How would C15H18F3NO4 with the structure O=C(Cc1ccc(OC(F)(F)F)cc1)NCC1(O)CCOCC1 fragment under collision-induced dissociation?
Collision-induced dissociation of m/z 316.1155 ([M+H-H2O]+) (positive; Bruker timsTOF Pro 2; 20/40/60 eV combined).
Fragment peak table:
ions <- data.frame(peak_mz = c(67.0545, 68.0497, 68.9950, 69.0702, 77.0389, 79.0543, 80.0494, 81.0574, 83.0293, 84.0812, 96.0810, 97.0651, 109.0453, 114.0916, 175.0369, 220.0583, 286.1052, 298.1049, 316.1157),
  I = c(5, 2, 9, 4, 8, 12, 2, 4, 3, 27, 23, 95, 23, 20, 100, 15, 33, 7, 71),
  ann = c("C5H7+", "C4H6N+", "CF3+", "C5H9+", "C6H5+", "C6H7+", "C5H6N+", "C5H7N+", NA, "C5H10N+", "C6H10N+", "C6H9O+", NA, "C6H12NO+", "C8H6F3O+", "C9H9F3NO2+", "C14H15F3NO2+", "C15H15F3NO2+", "C15H17F3NO3+"))
CCS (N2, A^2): 172.9
